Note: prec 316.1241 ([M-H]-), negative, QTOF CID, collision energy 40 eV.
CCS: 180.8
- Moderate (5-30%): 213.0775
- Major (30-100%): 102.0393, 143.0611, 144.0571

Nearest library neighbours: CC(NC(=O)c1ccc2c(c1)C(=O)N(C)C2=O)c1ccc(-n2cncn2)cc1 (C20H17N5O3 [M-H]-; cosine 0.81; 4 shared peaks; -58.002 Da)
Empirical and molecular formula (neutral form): C15H19N5OS
Identify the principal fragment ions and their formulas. 144.0571 C8H6N3-, 143.0611 C9H7N2-, 102.0393 C4H8NS-
Identified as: N-{1-[4-(1H-1,2,4-triazol-1-yl)phenyl]ethyl}thiomorpholine-4-carboxamide
Connectivity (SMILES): CC(NC(=O)N1CCSCC1)c1ccc(-n2cncn2)cc1
